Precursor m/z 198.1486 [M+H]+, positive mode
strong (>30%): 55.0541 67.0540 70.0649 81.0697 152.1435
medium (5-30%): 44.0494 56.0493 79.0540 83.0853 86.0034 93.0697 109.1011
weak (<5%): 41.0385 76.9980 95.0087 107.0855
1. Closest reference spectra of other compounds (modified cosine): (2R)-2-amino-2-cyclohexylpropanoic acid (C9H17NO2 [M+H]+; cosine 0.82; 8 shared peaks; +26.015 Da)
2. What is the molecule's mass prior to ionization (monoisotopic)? 197.1416
3. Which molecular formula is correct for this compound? C11H19NO2
4. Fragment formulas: 152.1435 C10H18N+, 109.1011 C8H13+, 83.0853 C6H11+, 81.0697 C6H9+, 70.0649 C4H8N+, 67.0540 C5H7+, 56.0493 C3H6N+, 55.0541 C4H7+
5. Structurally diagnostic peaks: 70.0649 = pyrrolinium (proline/pyrrolidine immonium)
6. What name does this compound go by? trans-4-Cyclohexyl-L-proline
7. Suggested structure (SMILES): O=C(O)C1CC(C2CCCCC2)CN1
8. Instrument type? Orbitrap ID-X
9. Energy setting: NCE 60
